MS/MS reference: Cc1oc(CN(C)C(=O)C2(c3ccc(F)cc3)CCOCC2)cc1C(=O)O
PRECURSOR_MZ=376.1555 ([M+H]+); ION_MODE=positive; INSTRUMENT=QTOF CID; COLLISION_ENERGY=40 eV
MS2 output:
109.0453/12
121.0290/34
123.0608/6
135.0609/7
139.0396/100
149.0769/16
151.0562/4
161.0770/7
179.0872/26
Collision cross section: 184.8
